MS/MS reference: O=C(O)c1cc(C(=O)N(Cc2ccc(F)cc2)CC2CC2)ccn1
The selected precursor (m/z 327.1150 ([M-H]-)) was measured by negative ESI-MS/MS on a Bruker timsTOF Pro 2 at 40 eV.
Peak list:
77.027; 16
78.036; 67
119.025; 52 C6H3N2O-
149.028; 100 C8H4FNO-
166.067; 92 C9H9FNO-
174.078; 14 C10H10N2O-
204.085; 23 C12H11FNO-
CCS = 183.6
